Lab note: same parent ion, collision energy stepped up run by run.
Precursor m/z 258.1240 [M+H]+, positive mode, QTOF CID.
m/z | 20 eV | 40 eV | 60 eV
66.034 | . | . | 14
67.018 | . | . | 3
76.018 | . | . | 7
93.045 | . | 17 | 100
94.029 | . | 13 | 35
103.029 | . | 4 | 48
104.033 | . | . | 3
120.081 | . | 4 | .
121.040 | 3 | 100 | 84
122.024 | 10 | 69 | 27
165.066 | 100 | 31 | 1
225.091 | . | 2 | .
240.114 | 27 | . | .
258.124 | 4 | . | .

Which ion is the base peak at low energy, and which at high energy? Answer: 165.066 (C8H9N2O2+) and 93.045 (C5H5N2+), respectively.
Give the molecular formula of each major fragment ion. 240.114 C14H14N3O+; 165.066 C8H9N2O2+; 122.024 C6H4NO2+; 121.040 C6H5N2O+; 103.029 C6H3N2+; 94.029 C5H4NO+; 93.045 C5H5N2+; 66.034 C4H4N+
Elemental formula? C14H15N3O2
SMILES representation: CC1c2cccn2CCN1C(=O)c1cccnc1O
Which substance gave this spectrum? 3-{1-methyl-1H,2H,3H,4H-pyrrolo[1,2-a]pyrazine-2-carbonyl}pyridin-2-ol
